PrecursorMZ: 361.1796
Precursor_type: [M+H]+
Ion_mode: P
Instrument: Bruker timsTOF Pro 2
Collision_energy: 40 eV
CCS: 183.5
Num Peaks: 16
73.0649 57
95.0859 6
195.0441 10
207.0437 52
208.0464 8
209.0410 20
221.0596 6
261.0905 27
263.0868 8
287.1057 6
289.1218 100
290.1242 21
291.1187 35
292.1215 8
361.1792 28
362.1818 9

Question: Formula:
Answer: C19H25ClN4O
Question: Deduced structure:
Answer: COC(C)Cn1c(-c2ccccc2Cl)nnc1N1CCC2(CCC2)C1
